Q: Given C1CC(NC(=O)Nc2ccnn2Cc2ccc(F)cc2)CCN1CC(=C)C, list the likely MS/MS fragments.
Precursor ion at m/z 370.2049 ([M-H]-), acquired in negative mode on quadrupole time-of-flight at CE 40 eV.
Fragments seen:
peak 81.034 1.00
peak 94.042 0.13
peak 95.031 0.10
peak 149.052 0.23
peak 188.064 0.11
peak 190.079 0.90
Collision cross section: 199.9
